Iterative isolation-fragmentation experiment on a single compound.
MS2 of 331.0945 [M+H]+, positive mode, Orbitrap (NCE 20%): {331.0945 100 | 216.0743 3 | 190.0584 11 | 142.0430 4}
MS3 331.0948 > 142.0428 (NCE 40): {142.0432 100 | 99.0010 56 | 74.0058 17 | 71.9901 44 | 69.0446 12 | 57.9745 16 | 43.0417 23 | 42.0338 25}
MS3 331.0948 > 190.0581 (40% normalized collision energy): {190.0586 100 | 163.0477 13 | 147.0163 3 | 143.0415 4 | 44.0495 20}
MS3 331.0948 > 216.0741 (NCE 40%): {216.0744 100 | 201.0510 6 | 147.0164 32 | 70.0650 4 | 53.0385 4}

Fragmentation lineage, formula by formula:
C12H14F3N6S+ -(C7H6F3N3)-> C5H8N3S+
C12H14F3N6S+ -(C5H7N3S)-> C7H7F3N3+
C12H14F3N6S+ -(C3H5N3S)-> C9H9F3N3+
Question: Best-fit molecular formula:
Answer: C12H13F3N6S
Question: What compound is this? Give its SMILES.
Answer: Cc1nnc(N2CCN(c3cc(C(F)(F)F)ncn3)CC2)s1
